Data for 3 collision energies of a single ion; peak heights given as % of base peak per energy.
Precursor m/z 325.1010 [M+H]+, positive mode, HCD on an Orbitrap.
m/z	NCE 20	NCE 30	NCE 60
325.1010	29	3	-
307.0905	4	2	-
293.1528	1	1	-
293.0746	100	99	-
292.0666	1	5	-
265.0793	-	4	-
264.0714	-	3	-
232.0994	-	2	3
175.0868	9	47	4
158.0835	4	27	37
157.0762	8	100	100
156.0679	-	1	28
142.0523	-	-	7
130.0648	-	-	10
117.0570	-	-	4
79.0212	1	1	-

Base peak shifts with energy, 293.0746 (C17H13N2OS+) first, then 157.0762 (C10H9N2+) at the top of the ramp.
- Top-ranked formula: C18H16N2O2S
- Which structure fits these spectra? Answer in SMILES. COC(=O)c1ccccc1SCc1nc2ccccc2nc1C
